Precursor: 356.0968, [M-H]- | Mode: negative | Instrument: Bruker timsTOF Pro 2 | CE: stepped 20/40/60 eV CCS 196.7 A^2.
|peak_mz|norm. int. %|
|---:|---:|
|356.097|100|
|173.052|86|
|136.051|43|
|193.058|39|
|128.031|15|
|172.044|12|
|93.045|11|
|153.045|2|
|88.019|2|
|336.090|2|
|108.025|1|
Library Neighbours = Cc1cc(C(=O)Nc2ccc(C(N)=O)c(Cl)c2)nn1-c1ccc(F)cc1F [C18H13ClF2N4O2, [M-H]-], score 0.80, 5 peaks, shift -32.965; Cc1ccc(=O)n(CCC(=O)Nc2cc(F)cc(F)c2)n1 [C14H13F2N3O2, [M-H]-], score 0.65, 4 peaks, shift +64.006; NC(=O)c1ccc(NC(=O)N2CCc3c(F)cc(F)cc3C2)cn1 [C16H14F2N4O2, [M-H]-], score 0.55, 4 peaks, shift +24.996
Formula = C17H13F2N5O2
Groups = amide; benzene ring; pyridine; pyrazole; aryl fluoride
Smiles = n1cc(NC(=O)c2cnn(-c3ccc(F)cc3F)c2C)ccc1C(N)=O
